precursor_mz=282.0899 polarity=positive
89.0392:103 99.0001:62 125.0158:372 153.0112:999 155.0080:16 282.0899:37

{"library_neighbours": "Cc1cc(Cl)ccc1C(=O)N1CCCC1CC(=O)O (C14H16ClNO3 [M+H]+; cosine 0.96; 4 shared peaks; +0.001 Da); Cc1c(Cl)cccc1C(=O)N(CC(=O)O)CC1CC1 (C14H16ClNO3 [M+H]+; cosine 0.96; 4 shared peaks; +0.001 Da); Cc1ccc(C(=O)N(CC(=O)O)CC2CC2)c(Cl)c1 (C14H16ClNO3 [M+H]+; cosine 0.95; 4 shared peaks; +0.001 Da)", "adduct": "[M+H]+", "neutral_mass": "281.0819", "formula": "C14H16ClNO3", "smiles": "Cc1cccc(C(=O)N(CC(=O)O)CC2CC2)c1Cl", "instrument": "Bruker timsTOF Pro 2", "collision_energy": "20/40/60 eV combined", "ccs": "159.8"}
